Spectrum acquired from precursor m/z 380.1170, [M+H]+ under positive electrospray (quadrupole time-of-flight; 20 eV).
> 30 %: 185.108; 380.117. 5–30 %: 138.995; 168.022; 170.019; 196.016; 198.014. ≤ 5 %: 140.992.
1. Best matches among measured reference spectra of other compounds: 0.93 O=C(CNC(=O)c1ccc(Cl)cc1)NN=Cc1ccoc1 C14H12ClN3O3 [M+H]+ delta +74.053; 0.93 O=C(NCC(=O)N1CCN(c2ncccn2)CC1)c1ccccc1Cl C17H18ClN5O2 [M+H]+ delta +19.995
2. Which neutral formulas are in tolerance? C21H18ClN3O2 (+2.6 ppm), C17H24Cl2FNO3 (-5.3 ppm), C11H13F4N9O2 (-8.2 ppm); 122 CHNOPSFCl formulas within 10 ppm
3. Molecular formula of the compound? C21H18ClN3O2
4. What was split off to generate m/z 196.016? C12H12N2
5. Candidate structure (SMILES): N(C(=O)CNC(=O)c1cccc(Cl)c1)c1ccc(Cc2ccncc2)cc1
